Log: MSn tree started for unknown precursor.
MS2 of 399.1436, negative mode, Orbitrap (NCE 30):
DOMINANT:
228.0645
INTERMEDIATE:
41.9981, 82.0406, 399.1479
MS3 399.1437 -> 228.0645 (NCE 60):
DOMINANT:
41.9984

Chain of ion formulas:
C21H18F3N4O- -(C10H9N3)-> C11H9F3NO-
Question: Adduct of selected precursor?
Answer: [M-H]-
Question: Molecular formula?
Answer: C21H19F3N4O
Question: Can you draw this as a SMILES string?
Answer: Cc1nc(C(NC(=O)C2CC2c2ccc(C(F)(F)F)cc2)c2ccccc2)n[nH]1
